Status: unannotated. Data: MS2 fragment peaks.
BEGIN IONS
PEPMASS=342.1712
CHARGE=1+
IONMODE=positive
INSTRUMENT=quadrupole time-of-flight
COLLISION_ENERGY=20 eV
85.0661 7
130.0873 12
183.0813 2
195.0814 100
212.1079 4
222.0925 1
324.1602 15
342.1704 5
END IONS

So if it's [M+H]+, the molecule itself is 342.1712 - 1.0073 = 341.1639 Da.
Mass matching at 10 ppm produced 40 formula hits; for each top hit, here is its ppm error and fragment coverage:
C20H23NO4 +3.6 ppm, 100%
C10H21F2N7O4 +4.7 ppm, 100%
C12H27N3O6S +5.5 ppm, 100%
Coverage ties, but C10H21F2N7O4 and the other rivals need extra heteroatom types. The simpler C20H23NO4 is right (+3.6 ppm; RDBE 10).
Explaining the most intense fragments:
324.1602 C20H22NO3+, loss of water (H2O)
212.1079 C14H14NO+, loss of C6H10O3
195.0814 C14H11O+, loss of C6H13NO3
130.0873 C6H12NO2+, loss of C14H12O2
85.0661 C5H9O+, loss of C15H15NO3
Explained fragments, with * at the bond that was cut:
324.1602 *C(=O)C(CNC(=O)C1CCCCO1)Cc1ccc2ccccc2c1
195.0814 *CC(Cc1ccc2ccccc2c1)C(*)=O
130.0873 *NC(=O)C1CCCCO1
85.0661 *C1CCCCO1
Pretty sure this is O=C(O)C(CNC(=O)C1CCCCO1)Cc1ccc2ccccc2c1 - formula checks out as C20H23NO4.
